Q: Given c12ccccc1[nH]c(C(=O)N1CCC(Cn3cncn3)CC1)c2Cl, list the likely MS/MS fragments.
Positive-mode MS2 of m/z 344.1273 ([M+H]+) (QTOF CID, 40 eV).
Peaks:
strong (>30%): 98.0969 [C6H12N+] 150.0108 [C8H5ClN+] 178.0056 [C9H5ClNO+]
medium (5-30%): 122.9996 167.1296 [C8H15N4+]
Ion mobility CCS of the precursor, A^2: 181.8
